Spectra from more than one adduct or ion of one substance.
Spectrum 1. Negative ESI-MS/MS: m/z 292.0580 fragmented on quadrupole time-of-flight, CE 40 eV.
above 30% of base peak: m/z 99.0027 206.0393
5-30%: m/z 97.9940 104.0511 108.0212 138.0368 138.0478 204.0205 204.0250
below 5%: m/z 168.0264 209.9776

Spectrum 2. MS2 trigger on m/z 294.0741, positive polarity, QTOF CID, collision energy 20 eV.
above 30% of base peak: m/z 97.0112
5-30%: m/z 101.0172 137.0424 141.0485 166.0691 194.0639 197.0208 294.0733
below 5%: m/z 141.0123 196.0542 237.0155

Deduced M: 293.0653 from 292.0580 as [M-H]-, 293.0668 from 294.0741 as [M+H]+.
From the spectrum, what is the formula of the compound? C13H15N3OS2
Fragment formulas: from the [M+H]+ precursor, 194.0639 C10H12NOS+; 166.0691 C9H12NS+; 137.0424 C8H9S+; 101.0172 C3H5N2S+; 97.0112 C5H5S+
Tentative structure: n1ccsc1NC(=O)CN(Cc1ccsc1)C1CC1
